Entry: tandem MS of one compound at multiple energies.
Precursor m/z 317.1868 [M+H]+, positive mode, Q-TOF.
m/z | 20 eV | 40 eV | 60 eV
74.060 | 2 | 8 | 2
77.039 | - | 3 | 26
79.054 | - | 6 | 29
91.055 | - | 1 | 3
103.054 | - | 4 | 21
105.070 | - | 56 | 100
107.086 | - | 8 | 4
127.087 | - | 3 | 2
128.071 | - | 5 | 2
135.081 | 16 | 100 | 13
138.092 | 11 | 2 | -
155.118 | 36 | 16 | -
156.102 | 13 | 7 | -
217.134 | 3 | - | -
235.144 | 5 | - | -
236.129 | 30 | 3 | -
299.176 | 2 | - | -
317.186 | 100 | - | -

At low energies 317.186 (C18H25N2O3+) dominates the spectrum; 105.070 (C8H9+) does so at high energies.
FRAGMENTS	155.118 C8H15N2O+, 138.092 C8H12NO+, 135.081 C9H11O+, 105.070 C8H9+, 103.054 C8H7+, 79.054 C6H7+, 77.039 C6H5+
FORMULA	C18H24N2O3
SMILES	COc1ccc(C)cc1CC(=O)N1CC(NC(=O)C2CCC2)C1
